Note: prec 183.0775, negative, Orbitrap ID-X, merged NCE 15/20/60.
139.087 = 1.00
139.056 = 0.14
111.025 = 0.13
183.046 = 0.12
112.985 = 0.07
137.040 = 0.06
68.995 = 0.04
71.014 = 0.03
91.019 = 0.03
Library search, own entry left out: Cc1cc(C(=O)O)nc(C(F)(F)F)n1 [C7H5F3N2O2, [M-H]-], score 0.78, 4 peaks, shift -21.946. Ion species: [M-H]-. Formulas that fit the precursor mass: C8H12N2O3 (-0.1 ppm), C6H14F2N2S (+1.1 ppm). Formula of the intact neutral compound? C8H12N2O3. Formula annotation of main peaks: 139.087 C7H11N2O-. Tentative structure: CC(C)N1N=C(C(=O)O)CCC1=O.
